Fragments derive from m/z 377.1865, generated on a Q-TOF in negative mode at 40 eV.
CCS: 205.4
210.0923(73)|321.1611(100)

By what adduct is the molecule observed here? [M-H]-
What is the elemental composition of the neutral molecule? C23H26N2O3
Give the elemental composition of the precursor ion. C23H25N2O3-
Structure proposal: CCC(=O)N1CCCCC1C(=O)Nc1cccc(-c2ccc3c(c2)CCO3)c1
